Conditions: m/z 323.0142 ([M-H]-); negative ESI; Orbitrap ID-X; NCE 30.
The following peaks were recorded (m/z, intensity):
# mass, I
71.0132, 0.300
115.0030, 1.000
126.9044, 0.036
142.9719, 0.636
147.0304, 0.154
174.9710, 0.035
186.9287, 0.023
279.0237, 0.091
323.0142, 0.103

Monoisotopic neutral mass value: 324.0223
Which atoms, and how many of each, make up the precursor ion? C15H12ClO4S-
What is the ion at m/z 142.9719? C6H4ClS-
What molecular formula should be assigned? C15H13ClO4S
Anyone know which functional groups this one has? carboxylic acid; lactone; thioether; benzene ring; aryl chloride
Identify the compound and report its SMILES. O1C(=O)C2C3CC(C(Sc4ccc(Cl)cc4)C13)C2C(=O)O
